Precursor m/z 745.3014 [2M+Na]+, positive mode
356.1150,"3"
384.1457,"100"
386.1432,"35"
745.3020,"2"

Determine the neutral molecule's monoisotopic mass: 361.1557
What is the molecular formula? C19H24ClN3O2
MS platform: Bruker timsTOF Pro 2
Which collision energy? stepped 20/40/60 eV
CCS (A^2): 268.2
